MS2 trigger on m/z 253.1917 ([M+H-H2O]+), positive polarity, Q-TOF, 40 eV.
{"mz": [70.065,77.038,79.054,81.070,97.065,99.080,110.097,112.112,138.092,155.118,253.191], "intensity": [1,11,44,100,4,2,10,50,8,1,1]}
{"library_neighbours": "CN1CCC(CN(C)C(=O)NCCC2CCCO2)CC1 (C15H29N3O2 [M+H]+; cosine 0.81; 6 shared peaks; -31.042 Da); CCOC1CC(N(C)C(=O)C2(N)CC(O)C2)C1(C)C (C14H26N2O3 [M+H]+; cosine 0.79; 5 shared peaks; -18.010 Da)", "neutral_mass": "270.1943", "candidate_formulas": "C14H26N2O3 (+2.4 ppm), C14H26F4 (-7.7 ppm), C7H23FN8O2 (+8.1 ppm); 4 CHNOPSFCl formulas within 10 ppm", "formula": "C14H26N2O3", "smiles": "CN(CC1(O)CCCC1)C(=O)NC1CCCOCC1"}
